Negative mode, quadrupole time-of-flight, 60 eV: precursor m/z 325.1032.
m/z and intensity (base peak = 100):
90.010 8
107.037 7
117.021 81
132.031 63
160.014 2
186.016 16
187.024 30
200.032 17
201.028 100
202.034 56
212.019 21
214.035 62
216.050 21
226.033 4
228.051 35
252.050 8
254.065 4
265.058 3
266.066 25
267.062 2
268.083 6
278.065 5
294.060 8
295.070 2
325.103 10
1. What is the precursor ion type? [M-H]-
2. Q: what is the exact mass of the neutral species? 326.1103
3. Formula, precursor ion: C13H12F3N6O-
4. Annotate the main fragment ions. 228.051 C8H5F3N5-, 214.035 C7H3F3N5-, 202.034 C6H3F3N5-, 132.031 C5H2N5-, 117.021 C5HN4-
5. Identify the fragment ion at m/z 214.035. C7H3F3N5-
6. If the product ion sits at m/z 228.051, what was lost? C5H7NO
7. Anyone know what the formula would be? C13H13F3N6O
8. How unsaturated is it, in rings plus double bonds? 9
9. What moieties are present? lactam; aniline nitrogen; pyrrolidine; imidazole; pyrimidine; trifluoromethyl
10. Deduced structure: O=C1CC2(CCN(c3nc(C(F)(F)F)nc4[nH]cnc34)C2)CN1
